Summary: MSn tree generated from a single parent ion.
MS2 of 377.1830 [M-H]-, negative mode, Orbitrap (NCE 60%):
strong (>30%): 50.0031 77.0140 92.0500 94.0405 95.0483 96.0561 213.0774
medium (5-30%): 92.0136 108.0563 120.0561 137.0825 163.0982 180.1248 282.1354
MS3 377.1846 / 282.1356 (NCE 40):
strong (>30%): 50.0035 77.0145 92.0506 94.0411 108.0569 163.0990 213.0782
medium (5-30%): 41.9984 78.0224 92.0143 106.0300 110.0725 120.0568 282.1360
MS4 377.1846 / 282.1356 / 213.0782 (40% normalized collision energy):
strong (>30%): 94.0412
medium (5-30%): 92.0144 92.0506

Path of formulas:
C19H21N8O-, minus C4H5N3 gives C15H16N5O-, minus C4H7N gives C11H9N4O-
1. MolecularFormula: C19H22N8O
2. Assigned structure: Cc1nc(CN2CCN(c3ccc(C(=O)Nc4ccccc4)nn3)CC2)n[nH]1
